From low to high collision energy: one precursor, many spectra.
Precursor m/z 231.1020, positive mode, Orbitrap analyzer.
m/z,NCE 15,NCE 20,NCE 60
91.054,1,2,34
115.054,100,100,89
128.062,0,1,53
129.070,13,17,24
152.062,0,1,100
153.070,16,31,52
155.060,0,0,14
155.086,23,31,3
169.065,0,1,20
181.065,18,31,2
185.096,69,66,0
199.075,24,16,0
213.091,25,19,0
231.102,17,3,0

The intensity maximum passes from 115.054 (C9H7+) at low energy to 152.062 (C12H8+) at high energy.
By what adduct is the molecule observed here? [M+H]+
Composition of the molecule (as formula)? C14H14O3
npclassifier: Shikimates and Phenylpropanoids; Styrylpyrones
Can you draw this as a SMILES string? COC1=CC(=O)OC(C=Cc2ccccc2)C1
Compound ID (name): Kawain
